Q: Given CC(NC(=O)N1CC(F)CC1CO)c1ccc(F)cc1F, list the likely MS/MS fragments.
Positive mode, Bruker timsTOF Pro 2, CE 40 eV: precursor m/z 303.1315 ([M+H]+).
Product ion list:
[141.0515 : 83 C8H7F2+; 121.0455 : 23; 120.0823 : 66 C5H11FNO+; 102.0717 : 100 C5H9FN+; 101.0389 : 14 C8H5+; 100.0762 : 7 C5H10NO+; 82.0657 : 32 C5H8N+; 80.0499 : 4 C5H6N+]
Ion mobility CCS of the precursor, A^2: 166.2
